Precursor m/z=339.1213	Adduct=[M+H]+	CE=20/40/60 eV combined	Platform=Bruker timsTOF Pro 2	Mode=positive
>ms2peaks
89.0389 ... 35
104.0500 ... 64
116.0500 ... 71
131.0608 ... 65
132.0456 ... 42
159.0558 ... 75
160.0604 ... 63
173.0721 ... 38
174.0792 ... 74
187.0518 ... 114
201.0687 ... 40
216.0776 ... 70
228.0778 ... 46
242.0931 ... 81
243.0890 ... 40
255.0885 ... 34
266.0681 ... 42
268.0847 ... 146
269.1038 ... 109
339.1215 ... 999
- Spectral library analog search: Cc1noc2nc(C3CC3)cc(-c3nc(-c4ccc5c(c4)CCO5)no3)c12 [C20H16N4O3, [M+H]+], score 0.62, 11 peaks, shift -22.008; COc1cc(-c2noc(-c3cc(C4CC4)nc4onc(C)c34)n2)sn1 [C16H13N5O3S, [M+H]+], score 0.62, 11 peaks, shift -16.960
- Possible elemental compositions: C14H27O3PS2 (+0.3 ppm), C10H16F2N6O5 (-3.0 ppm), C16H14N6O3 (+3.8 ppm); 77 CHNOPSFCl formulas within 10 ppm
- Composition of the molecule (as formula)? C16H14N6O3
- Product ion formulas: 255.0885 C13H11N4O2+; 243.0890 C12H11N4O2+; 173.0721 C10H9N2O+; 159.0558 C9H7N2O+; 131.0608 C8H7N2+
- Proposed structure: Cc1nc(Cc2noc(-c3cc(C4CC4)nc4onc(C)c34)n2)no1
